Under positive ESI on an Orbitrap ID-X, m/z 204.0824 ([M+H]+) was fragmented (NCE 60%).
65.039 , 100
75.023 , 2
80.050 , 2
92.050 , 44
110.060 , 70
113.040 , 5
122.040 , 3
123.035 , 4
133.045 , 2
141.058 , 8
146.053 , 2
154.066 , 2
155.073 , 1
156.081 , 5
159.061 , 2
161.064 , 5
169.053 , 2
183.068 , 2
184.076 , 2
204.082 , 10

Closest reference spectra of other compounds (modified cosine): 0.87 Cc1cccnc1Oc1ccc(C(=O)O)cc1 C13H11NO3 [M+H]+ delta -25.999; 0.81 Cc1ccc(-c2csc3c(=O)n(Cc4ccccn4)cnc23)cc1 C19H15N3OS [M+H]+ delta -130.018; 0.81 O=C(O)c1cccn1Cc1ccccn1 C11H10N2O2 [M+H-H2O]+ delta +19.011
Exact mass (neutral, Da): 203.0746
Chemical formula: C12H10FNO
Write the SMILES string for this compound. Cc1ccc(=O)n(-c2cccc(F)c2)c1
Best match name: Fluorofenidone
